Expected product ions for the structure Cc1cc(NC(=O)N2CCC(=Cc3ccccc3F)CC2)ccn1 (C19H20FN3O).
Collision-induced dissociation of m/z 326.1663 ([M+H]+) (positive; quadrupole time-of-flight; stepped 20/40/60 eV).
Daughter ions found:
m/e	int	Ion
110.0597	2.4
135.0560	100.0	C7H7N2O+
147.0605	2.4	C10H8F+
192.1187	12.6	C12H15FN+
326.1667	11.5	C19H21FN3O+
CCS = 188.1
